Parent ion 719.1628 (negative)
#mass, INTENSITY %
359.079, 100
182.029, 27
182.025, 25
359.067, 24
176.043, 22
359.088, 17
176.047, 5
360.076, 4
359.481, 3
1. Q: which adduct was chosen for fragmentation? [2M-H]-
2. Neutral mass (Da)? 360.0868
3. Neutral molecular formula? C14H15F3N4O2S
4. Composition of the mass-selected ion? C28H29F6N8O4S2-
5. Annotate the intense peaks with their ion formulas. 359.079 C14H14F3N4O2S-, 176.043 C6H5F3N3-
6. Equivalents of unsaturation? 8
7. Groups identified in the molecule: sulfonamide, benzene ring, pyrimidine, trifluoromethyl
8. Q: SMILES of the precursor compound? CC(c1ccc(S(N)(=O)=O)cc1)N(C)c1nccc(C(F)(F)F)n1
9. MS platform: Bruker timsTOF Pro 2
10. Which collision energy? 60 eV
11. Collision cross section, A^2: 259.4
